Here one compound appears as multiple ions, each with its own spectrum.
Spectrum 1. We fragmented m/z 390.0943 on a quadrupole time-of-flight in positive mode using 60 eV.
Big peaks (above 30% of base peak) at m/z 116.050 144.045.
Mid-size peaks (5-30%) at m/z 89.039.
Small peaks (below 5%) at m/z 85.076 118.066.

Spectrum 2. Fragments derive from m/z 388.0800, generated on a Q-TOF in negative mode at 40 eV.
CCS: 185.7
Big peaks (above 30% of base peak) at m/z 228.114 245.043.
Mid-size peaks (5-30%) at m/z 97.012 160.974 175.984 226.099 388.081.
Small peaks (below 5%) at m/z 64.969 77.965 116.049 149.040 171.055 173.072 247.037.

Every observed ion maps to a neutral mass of 389.0870 from 390.0943 as [M+H]+; 389.0873 from 388.0800 as [M-H]-.
- Empirical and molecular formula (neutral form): C18H19N3O3S2
- Assign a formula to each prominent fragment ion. from the [M-H]- precursor, 228.114 C13H14N3O-, 226.099 C13H12N3O-, 175.984 C5H6NO2S2-, 160.974 C5H5O2S2-, 97.012 C5H5S-
- Structural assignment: [nH]1cc(C(=O)N2CCN(S(=O)(=O)c3ccc(C)s3)CC2)c2ccccc12
- Best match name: 3-{4-[(5-methylthiophen-2-yl)sulfonyl]piperazine-1-carbonyl}-1H-indole
